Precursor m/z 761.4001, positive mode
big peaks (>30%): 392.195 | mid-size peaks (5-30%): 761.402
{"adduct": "[2M+Na]+", "formula": "C21H27N3O3", "fragments": "392.195 C21H27N3NaO3+", "instrument": "Bruker timsTOF Pro 2", "collision_energy": "20 eV", "ccs": "279.1"}
